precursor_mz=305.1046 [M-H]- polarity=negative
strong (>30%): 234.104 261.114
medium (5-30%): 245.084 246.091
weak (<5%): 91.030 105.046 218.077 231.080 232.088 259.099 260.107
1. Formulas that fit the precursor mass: C8H16FN8O2P (+0.3 ppm), C17H14N4O2 (+0.7 ppm), C16H18O6 (+5.0 ppm); 46 CHNOPSFCl formulas within 10 ppm
2. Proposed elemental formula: C17H14N4O2
3. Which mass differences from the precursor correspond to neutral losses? CO2 (carbon dioxide) to 261.114
4. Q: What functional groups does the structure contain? carboxylic acid; benzene ring; pyrazole; pyrimidine
5. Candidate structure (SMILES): c1(C(=O)O)cnc(-c2ccccc2)nc1C=Cc1cnn(C)c1
6. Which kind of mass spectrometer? Bruker timsTOF Pro 2
7. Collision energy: 20 eV
8. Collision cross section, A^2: 183.0
